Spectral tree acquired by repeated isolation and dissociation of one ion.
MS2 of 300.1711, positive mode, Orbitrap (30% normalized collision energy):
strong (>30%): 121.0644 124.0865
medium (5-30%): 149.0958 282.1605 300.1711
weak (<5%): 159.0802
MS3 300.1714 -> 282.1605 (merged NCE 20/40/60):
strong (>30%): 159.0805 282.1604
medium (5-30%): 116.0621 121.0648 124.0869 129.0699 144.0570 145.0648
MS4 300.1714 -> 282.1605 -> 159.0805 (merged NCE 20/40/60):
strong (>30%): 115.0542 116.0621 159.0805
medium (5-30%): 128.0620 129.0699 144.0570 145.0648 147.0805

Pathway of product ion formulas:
C17H22N3O2+ -(H2O)-> C17H20N3O+ -(C6H9N3)-> C11H11O+
What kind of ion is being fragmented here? [M+H]+
Top-ranked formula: C17H21N3O2
What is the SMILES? COc1ccc(CC(C)C(=O)Nc2cc(C3CC3)[nH]n2)cc1
